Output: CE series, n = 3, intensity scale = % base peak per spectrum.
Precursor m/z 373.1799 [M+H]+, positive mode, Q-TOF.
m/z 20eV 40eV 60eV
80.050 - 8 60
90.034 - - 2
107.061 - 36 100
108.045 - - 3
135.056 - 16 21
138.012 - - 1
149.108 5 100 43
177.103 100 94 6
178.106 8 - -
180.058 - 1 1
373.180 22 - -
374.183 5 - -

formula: C20H25ClN4O
smiles: CCCn1ncc(C(=O)NC2CCN(c3cccc(Cl)c3)C2)c1C1CC1
